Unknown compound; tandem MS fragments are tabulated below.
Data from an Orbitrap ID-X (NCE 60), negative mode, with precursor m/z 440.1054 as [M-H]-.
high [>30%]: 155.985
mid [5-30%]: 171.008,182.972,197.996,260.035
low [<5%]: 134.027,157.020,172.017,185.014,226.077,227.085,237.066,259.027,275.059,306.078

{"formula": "C19H24ClN3O5S", "groups": "amide; methoxy; sulfonamide; benzene ring; pyrrolidine; aryl chloride", "name": "N-(5-CHLORO-2,4-DIMETHOXYPHENYL)-3,5-DIMETHYL-4-(PYRROLIDINE-1-SULFONYL)-1H-PYRROLE-2-CARBOXAMIDE", "smiles": "COc1cc(OC)c(NC(=O)c2[nH]c(C)c(S(=O)(=O)N3CCCC3)c2C)cc1Cl"}
